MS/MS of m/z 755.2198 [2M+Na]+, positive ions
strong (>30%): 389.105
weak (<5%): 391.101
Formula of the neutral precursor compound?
C19H18N4O2S
Instrument:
Bruker timsTOF Pro 2
Which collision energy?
stepped 20/40/60 eV
Collision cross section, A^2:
273.5
